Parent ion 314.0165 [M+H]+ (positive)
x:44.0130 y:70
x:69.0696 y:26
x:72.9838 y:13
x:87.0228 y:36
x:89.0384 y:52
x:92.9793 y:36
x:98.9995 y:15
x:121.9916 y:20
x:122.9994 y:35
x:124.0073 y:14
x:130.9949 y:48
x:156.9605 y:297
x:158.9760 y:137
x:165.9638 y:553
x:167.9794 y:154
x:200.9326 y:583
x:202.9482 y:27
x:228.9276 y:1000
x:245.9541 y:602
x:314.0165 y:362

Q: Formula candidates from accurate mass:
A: C14H13Cl2NOS (-0.9 ppm), C7H12ClF4N3S2 (-1.6 ppm), C9H10ClF2N3O3S (-2.3 ppm), C10H8FN5O2S2 (-3.6 ppm); 35 CHNOPSFCl formulas within 5 ppm
Q: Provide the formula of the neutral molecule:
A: C14H13Cl2NOS
Q: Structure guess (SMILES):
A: O=C(NC1CCCC1)c1sc2cc(Cl)ccc2c1Cl
Q: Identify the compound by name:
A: 3,6-dichloro-N-cyclopentyl-1-benzothiophene-2-carboxamide
Q: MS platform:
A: Orbitrap ID-X, MSn scans merged into one pseudo-MS2
Q: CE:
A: merged NCE 20/30/40/60
